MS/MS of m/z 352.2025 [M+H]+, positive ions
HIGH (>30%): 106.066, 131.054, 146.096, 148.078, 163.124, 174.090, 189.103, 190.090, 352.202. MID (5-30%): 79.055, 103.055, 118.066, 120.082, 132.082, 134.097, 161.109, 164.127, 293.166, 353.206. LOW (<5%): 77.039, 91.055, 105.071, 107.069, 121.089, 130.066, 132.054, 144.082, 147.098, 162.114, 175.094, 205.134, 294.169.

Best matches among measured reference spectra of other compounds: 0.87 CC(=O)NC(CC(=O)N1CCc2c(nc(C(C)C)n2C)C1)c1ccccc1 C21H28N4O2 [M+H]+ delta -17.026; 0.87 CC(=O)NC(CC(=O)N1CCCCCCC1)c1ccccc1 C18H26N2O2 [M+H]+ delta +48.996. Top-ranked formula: C21H25N3O2. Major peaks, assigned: 189.103 C11H13N2O+; 163.124 C10H15N2+; 106.066 C7H8N+. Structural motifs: amide; aniline nitrogen; benzene ring. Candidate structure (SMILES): O=C(C)NC(CC(=O)N1CCN(C)c2ccccc2C1)c1ccccc1. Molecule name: N-[3-(1-methyl-2,3,4,5-tetrahydro-1H-1,4-benzodiazepin-4-yl)-3-oxo-1-phenylpropyl]acetamide. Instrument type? Bruker timsTOF Pro 2. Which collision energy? stepped 20/40/60 eV. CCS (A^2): 184.0.
